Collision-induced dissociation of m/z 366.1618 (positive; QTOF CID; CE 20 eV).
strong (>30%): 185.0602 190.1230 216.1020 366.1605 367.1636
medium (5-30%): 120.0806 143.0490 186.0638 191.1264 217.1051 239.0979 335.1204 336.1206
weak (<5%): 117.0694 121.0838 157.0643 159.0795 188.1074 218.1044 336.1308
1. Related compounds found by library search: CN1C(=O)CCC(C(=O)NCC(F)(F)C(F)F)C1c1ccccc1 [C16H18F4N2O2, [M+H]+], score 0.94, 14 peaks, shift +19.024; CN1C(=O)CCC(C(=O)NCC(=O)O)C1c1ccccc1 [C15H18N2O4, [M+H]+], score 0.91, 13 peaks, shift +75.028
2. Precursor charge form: [M+H]+
3. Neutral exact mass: 365.1540
4. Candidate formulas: C21H20FN3O2 (+1.6 ppm), C12H27Cl2F2N5O (-4.2 ppm), C17H26ClF2NO3 (-6.6 ppm); 73 CHNOPSFCl formulas within 10 ppm
5. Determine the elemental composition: C21H20FN3O2
6. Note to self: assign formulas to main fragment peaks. 335.1204 C20H16FN2O2+; 216.1020 C13H14NO2+; 190.1230 C12H16NO+; 185.0602 C12H9O2+; 157.0643 C11H9O+; 143.0490 C10H7O+; 120.0806 C8H10N+
7. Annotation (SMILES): CN1C(=O)CCC(C(=O)NCc2cc(C#N)ccc2F)C1c1ccccc1
8. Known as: N-[(5-cyano-2-fluorophenyl)methyl]-1-methyl-6-oxo-2-phenylpiperidine-3-carboxamide
